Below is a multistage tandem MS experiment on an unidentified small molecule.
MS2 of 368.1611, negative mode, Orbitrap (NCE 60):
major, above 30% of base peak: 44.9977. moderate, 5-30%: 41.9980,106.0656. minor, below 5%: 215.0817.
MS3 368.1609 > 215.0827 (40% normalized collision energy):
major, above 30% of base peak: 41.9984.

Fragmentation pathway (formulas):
C20H22N3O4- -(C8H11NO2)-> C12H11N2O2-
1. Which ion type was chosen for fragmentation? [M+HCOO]-
2. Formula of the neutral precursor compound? C19H21N3O2
3. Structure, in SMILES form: c1(NC(=O)NCC(O)c2ccc3c(ccn3C)c2)ccccc1C
